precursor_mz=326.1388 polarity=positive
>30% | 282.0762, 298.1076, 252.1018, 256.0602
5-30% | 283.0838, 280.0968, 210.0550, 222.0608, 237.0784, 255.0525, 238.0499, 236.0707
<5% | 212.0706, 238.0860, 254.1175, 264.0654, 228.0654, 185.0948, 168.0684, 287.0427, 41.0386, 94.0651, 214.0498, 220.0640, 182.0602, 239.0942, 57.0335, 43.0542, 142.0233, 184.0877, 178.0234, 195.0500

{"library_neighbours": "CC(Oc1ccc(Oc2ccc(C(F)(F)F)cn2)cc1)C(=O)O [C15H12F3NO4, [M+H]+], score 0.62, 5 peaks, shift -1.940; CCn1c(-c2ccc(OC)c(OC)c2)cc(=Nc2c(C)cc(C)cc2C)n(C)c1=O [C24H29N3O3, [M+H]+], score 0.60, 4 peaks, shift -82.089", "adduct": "[M+H]+", "candidate_formulas": "C19H19NO4 (+0.4 ppm), C11H21ClFN5O3 (-0.5 ppm), C12H16F5N5 (-3.3 ppm), C14H19F4NO3 (+4.4 ppm), C13H28NO2PS2 (+5.0 ppm); 21 CHNOPSFCl formulas within 5 ppm", "formula": "C19H19NO4", "smiles": "CCOC(=O)c1cc2c(=O)c3cc(C(C)C)ccc3oc2nc1C", "instrument": "Orbitrap ID-X", "collision_energy": "60% (normalized)"}
